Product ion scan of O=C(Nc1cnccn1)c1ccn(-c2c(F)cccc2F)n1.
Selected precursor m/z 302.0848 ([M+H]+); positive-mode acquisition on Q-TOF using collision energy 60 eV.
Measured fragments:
95.024 = 6 [C4H3N2O+] / 97.040 = 8 [C4H5N2O+] / 101.021 = 6 / 107.030 = 12 / 113.020 = 96 [C6H3F2+] / 114.028 = 8 [C6H4F2+] / 120.025 = 9 / 122.036 = 33 [C5H4N3O+] / 125.020 = 23 / 127.036 = 17 / 132.025 = 13 / 134.040 = 16 / 139.024 = 100 / 141.027 = 17 / 152.031 = 83 / 154.047 = 9 / 159.036 = 11 / 178.034 = 8 [C9H4F2N2+] / 179.042 = 72 [C9H5F2N2+] / 207.037 = 50 [C10H5F2N2O+]
CCS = 172.3
